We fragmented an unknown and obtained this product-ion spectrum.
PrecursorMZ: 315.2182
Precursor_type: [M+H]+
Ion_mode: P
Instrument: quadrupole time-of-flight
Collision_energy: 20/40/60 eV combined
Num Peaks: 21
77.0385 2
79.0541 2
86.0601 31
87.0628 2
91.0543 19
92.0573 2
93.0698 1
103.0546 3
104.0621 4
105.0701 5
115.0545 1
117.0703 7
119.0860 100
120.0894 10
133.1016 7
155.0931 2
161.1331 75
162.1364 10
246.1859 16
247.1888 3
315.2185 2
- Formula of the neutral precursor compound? C18H26N4O
- What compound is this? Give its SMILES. c1cc(C(NC(=O)CCCn2cncn2)C(C)C)ccc1CC
